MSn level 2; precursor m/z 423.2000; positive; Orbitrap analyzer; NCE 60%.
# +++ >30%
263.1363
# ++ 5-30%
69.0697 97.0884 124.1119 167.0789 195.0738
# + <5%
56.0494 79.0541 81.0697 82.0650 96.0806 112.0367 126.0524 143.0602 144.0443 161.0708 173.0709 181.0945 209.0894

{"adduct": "[M+H]+", "neutral_mass": "422.1930", "precursor_ion": "C21H26F3N4O2+", "fragments": "263.1363 C12H18F3N2O+, 195.0738 C7H10F3N2O+, 124.1119 C8H14N+", "formula": "C21H25F3N4O2", "rdbe": "10", "groups": "lactam, tertiary amine, benzene ring, piperidine, pyrimidine, trifluoromethyl", "smiles": "Cc1nc2ccccc2c(=O)n1CC1CCN(C2CCN(CC(F)(F)F)C2=O)CC1"}
